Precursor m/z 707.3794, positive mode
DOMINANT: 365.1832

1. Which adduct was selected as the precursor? [2M+Na]+
2. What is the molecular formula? C20H26N2O3
3. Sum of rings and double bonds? 9
4. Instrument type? Bruker timsTOF Pro 2
5. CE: 60 eV
6. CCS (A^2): 262.3
